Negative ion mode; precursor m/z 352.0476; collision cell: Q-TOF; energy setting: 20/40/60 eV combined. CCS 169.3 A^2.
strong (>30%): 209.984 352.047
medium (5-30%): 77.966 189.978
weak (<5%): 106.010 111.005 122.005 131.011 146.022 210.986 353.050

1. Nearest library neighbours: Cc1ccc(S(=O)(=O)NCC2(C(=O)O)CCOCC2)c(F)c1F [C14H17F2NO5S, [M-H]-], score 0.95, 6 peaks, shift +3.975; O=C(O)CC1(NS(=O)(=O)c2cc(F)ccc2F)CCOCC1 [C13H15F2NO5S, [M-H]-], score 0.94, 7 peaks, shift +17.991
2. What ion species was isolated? [M-H]-
3. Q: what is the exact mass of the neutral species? 353.0545
4. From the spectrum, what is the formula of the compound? C13H14F3NO5S
5. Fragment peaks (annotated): 189.978 C6H2F2NO2S-; 111.005 C6HF2-; 77.966 NO2S-
6. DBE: 6
7. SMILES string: O=C(O)C1(CNS(=O)(=O)c2cc(F)c(F)cc2F)CCOCC1
